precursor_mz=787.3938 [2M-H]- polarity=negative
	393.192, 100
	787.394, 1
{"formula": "C22H26N4O3", "instrument": "Bruker timsTOF Pro 2", "collision_energy": "20 eV", "ccs": "277.2"}
